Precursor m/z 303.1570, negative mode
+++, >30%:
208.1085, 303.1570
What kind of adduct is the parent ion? [M-H]-. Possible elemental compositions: C14H28N2OS2 (-0.1 ppm), C14H20N6O2 (-1.6 ppm), C16H29ClOS (+5.0 ppm); 10 CHNOPSFCl formulas within 5 ppm. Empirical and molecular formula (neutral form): C14H20N6O2. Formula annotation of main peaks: 208.1085 C10H14N3O2-. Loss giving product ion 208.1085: C4H5N3. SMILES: Cc1nc(C(C)(C)C)[nH]c(=O)c1C(=O)NC(C)c1ncn[nH]1. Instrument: Orbitrap ID-X. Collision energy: 20% (normalized).
